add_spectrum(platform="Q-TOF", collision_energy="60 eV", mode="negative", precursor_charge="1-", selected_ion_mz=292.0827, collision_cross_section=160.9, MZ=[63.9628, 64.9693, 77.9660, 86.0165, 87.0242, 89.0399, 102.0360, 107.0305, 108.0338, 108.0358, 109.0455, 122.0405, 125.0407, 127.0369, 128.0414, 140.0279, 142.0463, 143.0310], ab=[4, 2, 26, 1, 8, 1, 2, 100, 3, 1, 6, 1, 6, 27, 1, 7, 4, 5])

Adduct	[M-H]-
Formula	C12H17F2NO3S
Smiles	Cc1cc(F)c(S(=O)(=O)NC(CO)C(C)C)cc1F
